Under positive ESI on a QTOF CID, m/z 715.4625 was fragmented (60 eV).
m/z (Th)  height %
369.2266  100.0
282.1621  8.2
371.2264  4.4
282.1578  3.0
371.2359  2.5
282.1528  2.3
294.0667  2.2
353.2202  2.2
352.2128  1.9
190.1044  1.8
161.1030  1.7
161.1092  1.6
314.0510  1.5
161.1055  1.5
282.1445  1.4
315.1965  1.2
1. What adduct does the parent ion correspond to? [2M+Na]+
2. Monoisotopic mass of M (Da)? 346.2369
3. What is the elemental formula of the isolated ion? C38H60N8NaO4+
4. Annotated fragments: 369.2266 C19H30N4NaO2+, 282.1621 C17H20N3O+
5. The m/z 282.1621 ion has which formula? C17H20N3O+
6. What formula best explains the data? C19H30N4O2
7. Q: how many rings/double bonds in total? 7
8. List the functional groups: amide; alcohol; tertiary amine; aniline nitrogen; pyridine; piperidine; pyrrolidine
9. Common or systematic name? 2-(3-hydroxy-1-{[6-(pyrrolidin-1-yl)pyridin-3-yl]methyl}piperidin-3-yl)-N,N-dimethylacetamide
10. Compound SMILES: CN(C)C(=O)CC1(O)CCCN(Cc2ccc(N3CCCC3)nc2)C1
